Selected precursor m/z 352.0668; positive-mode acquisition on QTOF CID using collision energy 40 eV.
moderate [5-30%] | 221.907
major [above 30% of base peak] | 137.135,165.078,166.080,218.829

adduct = [M+H]+
neutral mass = 351.0599
candidate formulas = C16H17NO4S2 (-1.1 ppm), C8H17Cl2F2N7S (-4.6 ppm), C19H11ClFN3O (+5.9 ppm), C11H15ClFN5O3S (+7.7 ppm); 110 CHNOPSFCl formulas within 10 ppm
formula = C16H17NO4S2
precursor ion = C16H18NO4S2+
smiles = Cc1sccc1CC(=O)N1CCOc2ccc(S(C)(=O)=O)cc21
